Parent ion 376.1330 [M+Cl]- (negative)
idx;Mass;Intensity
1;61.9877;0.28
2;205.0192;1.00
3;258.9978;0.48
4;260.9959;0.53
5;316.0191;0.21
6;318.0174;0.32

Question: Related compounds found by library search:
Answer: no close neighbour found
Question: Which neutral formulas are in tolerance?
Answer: C13H20F5N5 (-0.8 ppm), C20H23NO4 (+2.6 ppm), C18H25F2NOS (+3.2 ppm), C12H28ClN5O2S (-4.8 ppm); 20 CHNOPSFCl formulas within 5 ppm
Question: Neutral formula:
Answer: C20H23NO4
Question: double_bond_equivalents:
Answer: 10
Question: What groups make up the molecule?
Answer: amide, alcohol, methoxy, benzene ring
Question: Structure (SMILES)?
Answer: COc1cc(OC)cc(C(=O)NCC2(O)CCc3ccccc3C2)c1
Question: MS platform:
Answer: Orbitrap ID-X
Question: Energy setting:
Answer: NCE 60%
